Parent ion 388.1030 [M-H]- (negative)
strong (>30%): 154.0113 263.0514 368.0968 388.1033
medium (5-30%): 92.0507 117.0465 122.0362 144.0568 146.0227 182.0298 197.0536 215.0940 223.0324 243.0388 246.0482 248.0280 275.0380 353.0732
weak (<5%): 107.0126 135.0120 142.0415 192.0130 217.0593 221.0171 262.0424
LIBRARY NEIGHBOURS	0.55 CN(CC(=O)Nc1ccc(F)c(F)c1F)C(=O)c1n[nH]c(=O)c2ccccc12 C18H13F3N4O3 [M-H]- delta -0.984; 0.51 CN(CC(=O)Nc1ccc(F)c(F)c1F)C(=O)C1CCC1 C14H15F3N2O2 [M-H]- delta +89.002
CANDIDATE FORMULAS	C18H14F3N5O2 (+0.8 ppm), C12H25ClN3O7P (-4.1 ppm), C14H23Cl2F2N3O3 (+4.7 ppm), C13H17F2N7O3S (+5.4 ppm), C10H19ClF3N9S (-5.7 ppm); 134 CHNOPSFCl formulas within 10 ppm
FORMULA	C18H14F3N5O2
FRAGMENTS	368.0968 C18H12F2N5O2-, 154.0113 C7H2F2NO-, 144.0568 C8H6N3-
NAME	2-[N-methyl-1-(2-phenyl-2H-1,2,3-triazol-4-yl)formamido]-N-(2,3,4-trifluorophenyl)acetamide
SMILES	CN(CC(=O)Nc1ccc(F)c(F)c1F)C(=O)c1cnn(-c2ccccc2)n1
INSTRUMENT	Bruker timsTOF Pro 2
COLLISION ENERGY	stepped 20/40/60 eV
CCS	187.9
